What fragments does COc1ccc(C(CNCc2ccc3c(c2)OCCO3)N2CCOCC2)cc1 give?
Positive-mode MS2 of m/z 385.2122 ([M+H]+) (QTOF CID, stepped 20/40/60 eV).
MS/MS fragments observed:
mz: [77.039,91.054,105.034,121.065,123.044,149.060,190.087,298.144]
intensity: [3.8,2.3,2.6,27.0,6.1,100.0,3.4,19.3]
ann: ["C6H5+","C7H7+","C7H5O+","C8H9O+","C7H7O2+","C9H9O2+","C11H12NO2+","C18H20NO3+"]
